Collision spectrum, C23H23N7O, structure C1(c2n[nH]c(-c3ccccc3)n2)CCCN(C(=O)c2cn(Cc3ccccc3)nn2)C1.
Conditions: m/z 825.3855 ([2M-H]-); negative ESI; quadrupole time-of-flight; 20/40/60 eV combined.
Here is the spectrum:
**>30%** 412.1893 [C23H22N7O-]
**5-30%** 384.1865, 227.1305 [C13H15N4-], 225.1130 [C13H13N4-]
